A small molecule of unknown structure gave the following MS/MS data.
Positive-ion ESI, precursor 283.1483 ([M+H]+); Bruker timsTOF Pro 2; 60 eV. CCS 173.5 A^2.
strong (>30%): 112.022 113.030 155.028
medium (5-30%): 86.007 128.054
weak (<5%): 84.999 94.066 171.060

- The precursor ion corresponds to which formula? C14H23N2O2S+
- Fragment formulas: 155.028 C6H7N2OS+, 128.054 C6H10NS+, 113.030 C5H7NS+, 112.022 C5H6NS+, 86.007 C3H4NS+
- If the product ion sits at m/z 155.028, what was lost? C8H16O
- Formula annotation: C14H22N2O2S
- Ring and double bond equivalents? 5
- Which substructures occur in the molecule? amide, thiazole
- Structure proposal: C1COCCC1(CC)NC(=O)c1cnc(C(C)C)s1
